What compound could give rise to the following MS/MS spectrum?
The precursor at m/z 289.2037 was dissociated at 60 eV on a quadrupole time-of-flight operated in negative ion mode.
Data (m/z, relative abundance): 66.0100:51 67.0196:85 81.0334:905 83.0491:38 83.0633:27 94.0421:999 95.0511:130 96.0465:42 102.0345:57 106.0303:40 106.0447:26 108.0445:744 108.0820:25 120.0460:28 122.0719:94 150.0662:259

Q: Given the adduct [M-H]-, what is the neutral mass? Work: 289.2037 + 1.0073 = 290.2110 Da.
Of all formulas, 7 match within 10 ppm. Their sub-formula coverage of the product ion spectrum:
C16H26N4O +1.1 ppm, 99%
C14H31N2O2P -4.6 ppm, 67%
C9H23FN10 +6.4 ppm, 88%
Flag: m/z 95.0511 has no C9H23FN10-derived formula; C16H26N4O gives C6H7O-.
Fragment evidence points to C16H26N4O; deviation +1.1 ppm, 6 rings plus double bonds.
Working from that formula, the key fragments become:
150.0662 C7H8N3O-, loss of C9H17N
122.0719 C6H8N3-, loss of C10H17NO
108.0445 C6H6NO-, loss of C10H19N3
95.0511 C6H7O-, loss of C10H18N4
94.0421 C4H4N3-, loss of C12H21NO
81.0334 C5H5O-, loss of C11H20N4
67.0196 C4H3O-, loss of C12H22N4
The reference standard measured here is 1-{7-methyl-2-azaspiro[4.4]nonan-2-yl}-5-(1H-1,2,3-triazol-4-yl)pentan-1-one, C16H26N4O, CC1CCC2(CCN(C(=O)CCCCc3c[nH]nn3)C2)C1.
Record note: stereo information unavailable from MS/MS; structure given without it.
